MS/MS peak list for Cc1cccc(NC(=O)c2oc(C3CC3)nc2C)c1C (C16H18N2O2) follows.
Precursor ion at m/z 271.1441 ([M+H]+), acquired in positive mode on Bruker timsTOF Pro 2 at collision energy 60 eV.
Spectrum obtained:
-----
• 68.050, 27
• 77.039, 78
• 78.034, 11
• 79.055, 47
• 91.054, 20
• 93.058, 10
• 94.066, 100
• 103.055, 42
• 105.070, 63
• 107.073, 17
• 115.055, 18
• 116.062, 9
• 117.058, 10
• 118.066, 9
• 120.081, 20
• 122.061, 18
• 124.077, 20
• 142.066, 19
• 143.074, 21
• 160.076, 8
-----
Ion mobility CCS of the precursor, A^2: 168.4
